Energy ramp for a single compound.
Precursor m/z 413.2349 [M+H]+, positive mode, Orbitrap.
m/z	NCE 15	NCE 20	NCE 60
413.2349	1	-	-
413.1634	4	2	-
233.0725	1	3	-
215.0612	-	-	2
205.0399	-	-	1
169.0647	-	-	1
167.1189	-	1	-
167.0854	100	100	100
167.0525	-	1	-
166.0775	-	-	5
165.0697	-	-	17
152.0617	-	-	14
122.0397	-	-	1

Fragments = 167.0854 C13H11+; 165.0697 C13H9+
Formula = C26H28N4O
Smiles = Cc1cc(C(=O)N2CCN(C(c3ccccc3)c3ccccc3)CC2)nc(C2CC2)n1
